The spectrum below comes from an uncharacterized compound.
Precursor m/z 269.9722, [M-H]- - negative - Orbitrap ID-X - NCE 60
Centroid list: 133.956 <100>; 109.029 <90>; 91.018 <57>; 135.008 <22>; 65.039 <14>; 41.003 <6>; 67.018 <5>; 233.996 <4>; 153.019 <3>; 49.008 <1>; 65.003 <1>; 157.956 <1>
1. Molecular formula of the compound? C11H7Cl2NO3
2. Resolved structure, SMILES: O=C(c1cc(Cl)c(Cl)[nH]1)c1c(O)cccc1O
3. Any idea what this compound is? Pyoluteorin
4. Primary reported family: Pseudomonadaceae
